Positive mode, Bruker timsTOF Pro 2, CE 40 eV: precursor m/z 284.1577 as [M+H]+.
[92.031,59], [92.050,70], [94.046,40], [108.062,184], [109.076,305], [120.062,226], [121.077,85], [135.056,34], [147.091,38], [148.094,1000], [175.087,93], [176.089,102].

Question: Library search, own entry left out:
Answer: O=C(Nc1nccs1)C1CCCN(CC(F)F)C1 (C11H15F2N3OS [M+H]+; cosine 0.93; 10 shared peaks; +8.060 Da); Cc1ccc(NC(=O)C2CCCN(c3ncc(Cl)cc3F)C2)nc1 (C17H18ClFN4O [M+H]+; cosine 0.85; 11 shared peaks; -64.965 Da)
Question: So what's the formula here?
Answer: C14H19F2N3O
Question: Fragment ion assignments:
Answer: 176.089 C8H12F2NO+; 148.094 C7H12F2N+; 120.062 C5H8F2N+; 109.076 C6H9N2+; 108.062 C4H8F2N+
Question: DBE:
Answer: 6
Question: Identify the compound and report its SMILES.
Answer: Cc1ccc(NC(=O)C2CCCN(CC(F)F)C2)nc1
